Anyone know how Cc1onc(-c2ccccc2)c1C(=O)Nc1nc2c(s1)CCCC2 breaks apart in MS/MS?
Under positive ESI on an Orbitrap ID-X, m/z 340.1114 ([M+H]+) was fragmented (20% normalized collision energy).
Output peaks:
strong (>30%): 340.1107 [C18H18N3O2S+]
medium (5-30%): 186.0549 [C11H8NO2+] 144.0443 [C9H6NO+]
weak (<5%): 322.1006 [C18H16N3OS+] 298.1008 [C16H16N3OS+] 155.0636 [C7H11N2S+]
